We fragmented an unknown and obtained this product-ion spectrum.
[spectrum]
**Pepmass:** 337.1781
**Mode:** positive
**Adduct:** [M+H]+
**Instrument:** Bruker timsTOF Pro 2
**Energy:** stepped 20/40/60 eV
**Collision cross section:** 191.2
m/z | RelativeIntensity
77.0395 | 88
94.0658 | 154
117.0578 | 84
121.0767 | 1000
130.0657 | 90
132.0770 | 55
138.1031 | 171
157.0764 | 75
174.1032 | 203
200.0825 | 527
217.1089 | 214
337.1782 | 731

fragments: 217.1089 C11H13N4O+, 200.0825 C11H10N3O+, 121.0767 C7H9N2+
formula: C18H20N6O
groups: urea, benzene ring, pyrazole
smiles: Cc1cn(-c2ccccc2)nc1NC(=O)NC1CCc2[nH]ncc2C1
